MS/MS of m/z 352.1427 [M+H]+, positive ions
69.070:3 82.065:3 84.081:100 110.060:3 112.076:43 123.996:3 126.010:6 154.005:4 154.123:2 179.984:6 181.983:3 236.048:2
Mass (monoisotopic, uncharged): 351.1350
Which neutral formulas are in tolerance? C17H22ClN3O3 (+1.3 ppm), C12H18N9O2P (+9.4 ppm), C21H22NO2P (-9.7 ppm); 65 CHNOPSFCl formulas within 10 ppm
What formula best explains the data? C17H22ClN3O3
Q: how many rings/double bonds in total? 8
Write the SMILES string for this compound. CC(C)C(=O)N1CCCC(C(=O)Nc2ccc(Cl)c(C(N)=O)c2)C1
What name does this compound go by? N-(3-carbamoyl-4-chlorophenyl)-1-(2-methylpropanoyl)piperidine-3-carboxamide
Which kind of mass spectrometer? Bruker timsTOF Pro 2
Energy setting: 60 eV
Collision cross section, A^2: 174.4
